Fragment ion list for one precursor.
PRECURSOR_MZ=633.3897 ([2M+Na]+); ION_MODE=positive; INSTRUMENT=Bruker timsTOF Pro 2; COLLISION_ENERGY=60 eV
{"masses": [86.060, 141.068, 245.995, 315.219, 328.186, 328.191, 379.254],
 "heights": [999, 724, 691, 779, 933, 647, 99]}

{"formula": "C18H27NO3", "name": "N-[(5,5-dimethyloxolan-2-yl)methyl]-2-hydroxy-2-methyl-3-phenylbutanamide", "smiles": "CC(c1ccccc1)C(C)(O)C(=O)NCC1CCC(C)(C)O1"}
